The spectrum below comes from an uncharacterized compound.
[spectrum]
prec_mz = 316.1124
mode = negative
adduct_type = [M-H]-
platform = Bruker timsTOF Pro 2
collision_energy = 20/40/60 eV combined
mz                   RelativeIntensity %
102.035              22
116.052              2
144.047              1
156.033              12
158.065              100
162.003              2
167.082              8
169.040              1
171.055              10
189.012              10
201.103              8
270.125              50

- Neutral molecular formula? C16H19N3O2S
- Any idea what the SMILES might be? CC(C)CNC(=O)C1CSCN1C(=O)c1cccc(C#N)c1
